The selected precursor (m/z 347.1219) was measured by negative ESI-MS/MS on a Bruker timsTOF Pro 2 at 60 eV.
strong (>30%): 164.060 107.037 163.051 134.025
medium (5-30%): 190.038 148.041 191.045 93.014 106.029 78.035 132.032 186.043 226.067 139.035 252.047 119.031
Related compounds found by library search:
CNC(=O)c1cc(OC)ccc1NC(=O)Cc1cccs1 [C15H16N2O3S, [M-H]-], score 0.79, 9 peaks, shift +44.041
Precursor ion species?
[M-H]-
Give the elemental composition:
C18H18F2N2O3
Any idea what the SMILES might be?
CNC(=O)c1cc(OC)ccc1NC(=O)CCc1cc(F)ccc1F
